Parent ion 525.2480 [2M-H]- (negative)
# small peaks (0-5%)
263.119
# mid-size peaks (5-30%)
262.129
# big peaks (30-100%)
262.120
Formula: C13H17N3O3
Fragments: 262.120 C13H16N3O3-
Instrument: Bruker timsTOF Pro 2
Collision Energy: 20 eV
Ccs: 217.2
